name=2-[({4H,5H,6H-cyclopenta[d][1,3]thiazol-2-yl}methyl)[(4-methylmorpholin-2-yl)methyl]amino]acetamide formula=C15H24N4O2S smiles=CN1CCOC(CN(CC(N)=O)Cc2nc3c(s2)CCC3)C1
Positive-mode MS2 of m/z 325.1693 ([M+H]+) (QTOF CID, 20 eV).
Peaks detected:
112.076 0.05 <C6H10NO+> | 138.038 0.62 <C7H8NS+> | 140.033 0.03 | 181.080 0.13 <C9H13N2S+> | 188.140 0.45 <C8H18N3O2+> | 280.148 0.08 <C14H22N3OS+> | 325.169 1.00 <C15H25N4O2S+>
Ion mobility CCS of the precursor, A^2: 170.3
